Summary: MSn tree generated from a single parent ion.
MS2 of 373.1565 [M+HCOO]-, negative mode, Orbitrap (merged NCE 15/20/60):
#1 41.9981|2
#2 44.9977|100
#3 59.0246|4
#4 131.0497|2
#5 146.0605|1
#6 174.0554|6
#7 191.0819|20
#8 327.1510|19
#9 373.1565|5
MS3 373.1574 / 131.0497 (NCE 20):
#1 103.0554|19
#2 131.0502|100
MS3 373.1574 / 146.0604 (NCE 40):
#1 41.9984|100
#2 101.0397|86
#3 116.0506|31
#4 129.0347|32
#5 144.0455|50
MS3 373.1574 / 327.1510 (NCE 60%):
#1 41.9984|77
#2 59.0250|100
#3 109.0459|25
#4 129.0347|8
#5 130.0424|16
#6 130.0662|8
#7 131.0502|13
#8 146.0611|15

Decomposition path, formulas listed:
C20H22FN2O4-, minus C11H15FN2O3 gives C9H7O-
C20H22FN2O4-, minus C11H14FNO3 gives C9H8NO-
C20H22FN2O4-, minus CH2O2 gives C19H20FN2O2-
Formula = C19H21FN2O2
Smiles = CC(Cc1ccccc1F)NC(=O)NC1Cc2ccccc2C1O
